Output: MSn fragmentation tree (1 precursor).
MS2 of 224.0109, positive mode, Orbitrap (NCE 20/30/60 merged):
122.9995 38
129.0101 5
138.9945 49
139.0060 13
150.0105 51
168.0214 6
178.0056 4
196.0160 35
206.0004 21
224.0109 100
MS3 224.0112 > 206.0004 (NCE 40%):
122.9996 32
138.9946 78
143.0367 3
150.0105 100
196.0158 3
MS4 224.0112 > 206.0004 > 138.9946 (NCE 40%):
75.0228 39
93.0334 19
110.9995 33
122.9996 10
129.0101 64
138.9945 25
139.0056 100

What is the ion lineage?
C10H7ClNO3+ -(H2O)-> C10H5ClNO2+
ADDUCT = [M+H]+
FORMULA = C10H6ClNO3
SMILES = O=C(O)c1ncoc1-c1ccccc1Cl
